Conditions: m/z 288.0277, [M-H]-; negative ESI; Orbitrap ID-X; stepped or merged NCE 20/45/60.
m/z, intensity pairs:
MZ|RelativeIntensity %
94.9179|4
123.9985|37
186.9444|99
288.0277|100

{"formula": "C11H16NO2PS2", "class": "Benzenoids > Phenol ethers > Anisoles", "smiles": "COc1ccc(P(=S)(S)N2CCOCC2)cc1"}
